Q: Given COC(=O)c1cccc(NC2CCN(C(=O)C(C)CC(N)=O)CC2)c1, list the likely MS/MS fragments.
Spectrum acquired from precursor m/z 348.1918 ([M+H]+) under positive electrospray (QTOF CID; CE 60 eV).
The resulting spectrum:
82.066=11 [C5H8N+] 84.082=20 [C5H10N+] 98.062=6 [C5H8NO+] 103.019=6 [C7H3O+] 117.058=5 [C8H7N+] 118.066=15 [C8H8N+] 129.059=10 [C9H7N+] 130.066=100 [C9H8N+] 135.045=36 [C8H7O2+] 144.045=26 [C9H6NO+] 144.081=8 [C10H10N+] 158.061=27 [C10H8NO+] 162.056=79 [C9H8NO2+] 164.071=10 [C9H10NO2+] 174.056=19 [C10H8NO2+] 176.071=9 [C10H10NO2+] 177.079=12 [C10H11NO2+] 188.071=19 [C11H10NO2+] 190.087=56 [C11H12NO2+] 233.093=34 [C12H13N2O3+]
CCS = 183.4
